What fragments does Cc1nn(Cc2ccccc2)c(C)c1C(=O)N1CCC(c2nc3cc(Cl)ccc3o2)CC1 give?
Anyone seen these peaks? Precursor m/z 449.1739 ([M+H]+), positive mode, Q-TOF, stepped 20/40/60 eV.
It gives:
91.0547  100.0
123.0560  3.1
213.1032  35.7
220.0530  13.9
263.0589  27.2
449.1748  72.7
CCS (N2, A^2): 216.7
